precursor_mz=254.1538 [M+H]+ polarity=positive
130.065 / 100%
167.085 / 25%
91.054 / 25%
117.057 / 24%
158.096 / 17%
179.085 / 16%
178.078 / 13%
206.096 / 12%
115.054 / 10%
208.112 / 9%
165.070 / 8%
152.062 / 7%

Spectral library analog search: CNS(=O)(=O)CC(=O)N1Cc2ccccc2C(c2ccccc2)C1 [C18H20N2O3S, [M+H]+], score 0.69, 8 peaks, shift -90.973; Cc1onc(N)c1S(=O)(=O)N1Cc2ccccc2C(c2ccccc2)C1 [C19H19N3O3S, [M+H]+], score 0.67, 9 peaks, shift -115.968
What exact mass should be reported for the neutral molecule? 253.1467
What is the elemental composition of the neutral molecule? C17H19NO
Note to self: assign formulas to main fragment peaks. 206.096 C15H12N+; 179.085 C14H11+; 178.078 C14H10+; 167.085 C13H11+; 158.096 C11H12N+; 130.065 C9H8N+; 117.057 C8H7N+; 91.054 C7H7+
What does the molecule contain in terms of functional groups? alcohol, secondary amine, benzene ring, pyrrolidine
Can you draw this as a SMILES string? OC(c1ccccc1)(c1ccccc1)C1CCCN1
MS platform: Orbitrap ID-X
Energy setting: NCE 60
